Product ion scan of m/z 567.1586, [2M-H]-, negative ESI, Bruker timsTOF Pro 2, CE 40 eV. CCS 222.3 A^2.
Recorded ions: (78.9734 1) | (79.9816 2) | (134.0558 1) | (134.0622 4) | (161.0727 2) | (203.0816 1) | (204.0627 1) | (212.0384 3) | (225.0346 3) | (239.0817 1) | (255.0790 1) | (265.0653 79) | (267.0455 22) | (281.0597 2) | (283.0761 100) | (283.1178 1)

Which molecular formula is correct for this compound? C12H16N2O4S. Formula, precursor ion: C24H31N4O8S2-. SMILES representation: Cc1c(C(=O)N2CC(C)(O)C2)cccc1S(N)(=O)=O. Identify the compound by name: 3-(3-hydroxy-3-methylazetidine-1-carbonyl)-2-methylbenzene-1-sulfonamide.
